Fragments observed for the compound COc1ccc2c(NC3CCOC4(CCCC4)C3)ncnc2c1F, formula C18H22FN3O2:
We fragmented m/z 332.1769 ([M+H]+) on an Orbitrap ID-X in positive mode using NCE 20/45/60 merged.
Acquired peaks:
#Product m/z,rel. int.,assignment
55.0540,18,C4H7+
67.0539,22,C5H7+
114.0910,20,C6H12NO+
179.0489,18,
194.0724,66,C9H9FN3O+
220.0883,45,C11H11FN3O+
232.0883,32,C12H11FN3O+
332.1766,100,C18H23FN3O2+
